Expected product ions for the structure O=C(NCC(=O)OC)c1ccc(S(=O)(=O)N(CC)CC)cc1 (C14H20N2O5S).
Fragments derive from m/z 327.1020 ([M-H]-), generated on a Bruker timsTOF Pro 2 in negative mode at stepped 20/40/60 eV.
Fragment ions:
```text
327.103 / 26 [C14H19N2O5S-]
295.076 / 100 [C13H15N2O4S-]
251.087 / 19 [C12H15N2O2S-]
222.994 / 6 [C9H5NO4S-]
212.076 / 4 [C10H14NO2S-]
179.005 / 8 [C8H5NO2S-]
175.028 / 39 [C9H5NO3-]
159.033 / 15
139.994 / 7 [C6H4O2S-]
136.044 / 4 [C4H10NO2S-]
131.038 / 15 [C8H5NO-]
120.023 / 14
115.043 / 15 [C8H5N-]
114.036 / 3 [C8H4N-]
98.996 / 2 [C3HNO3-]
92.027 / 5
76.033 / 5 [C6H4-]
```
CCS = 182.6
